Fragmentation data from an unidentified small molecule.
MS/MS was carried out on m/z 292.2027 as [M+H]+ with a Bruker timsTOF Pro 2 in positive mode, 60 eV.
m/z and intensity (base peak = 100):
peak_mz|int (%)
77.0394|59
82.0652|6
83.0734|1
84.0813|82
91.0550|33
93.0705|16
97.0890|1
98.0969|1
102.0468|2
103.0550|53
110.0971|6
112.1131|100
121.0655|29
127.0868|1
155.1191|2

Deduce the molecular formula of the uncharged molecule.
C16H25N3O2
Deduced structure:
C(C)(NC(=O)NC1CCCN(CC)C1)c1cccc(O)c1
